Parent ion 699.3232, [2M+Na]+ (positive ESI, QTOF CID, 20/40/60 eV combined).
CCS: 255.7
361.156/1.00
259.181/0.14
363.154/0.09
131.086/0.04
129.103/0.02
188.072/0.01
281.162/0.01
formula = C17H26N2O3S
precursor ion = C34H52N4NaO6S2+
fragments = 361.156 C17H26N2NaO3S+; 131.086 C10H11+
groups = sulfone; urea; benzene ring
smiles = CCN(C(=O)NCc1ccc2c(c1)CCC2)C(C)CS(C)(=O)=O
